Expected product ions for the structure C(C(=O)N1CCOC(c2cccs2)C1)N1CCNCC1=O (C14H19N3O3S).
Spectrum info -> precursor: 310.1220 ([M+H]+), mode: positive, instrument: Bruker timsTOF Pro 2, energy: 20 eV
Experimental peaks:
85.0767 19 C4H9N2+,
113.0714 22 C5H9N2O+,
141.0664 100 C6H9N2O2+,
292.1120 11 C14H18N3O2S+,
310.1226 4 C14H20N3O3S+
